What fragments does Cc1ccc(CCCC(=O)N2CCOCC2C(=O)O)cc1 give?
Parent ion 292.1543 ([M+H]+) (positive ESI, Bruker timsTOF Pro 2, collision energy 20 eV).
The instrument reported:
{"mz": [86.060, 105.070, 132.066, 143.086, 161.096, 292.155],
 "I": [0.12, 0.07, 0.70, 0.06, 1.00, 0.03],
 "ion": ["C4H8NO+", "C8H9+", "C5H10NO3+", "C11H11+", "C11H13O+", "C16H22NO4+"]}
